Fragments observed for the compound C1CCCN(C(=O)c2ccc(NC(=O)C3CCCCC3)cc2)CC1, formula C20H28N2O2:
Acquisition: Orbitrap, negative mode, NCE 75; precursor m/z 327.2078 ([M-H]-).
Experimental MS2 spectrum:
44.9977/14
92.0499/27
107.0608/100
217.1336/92
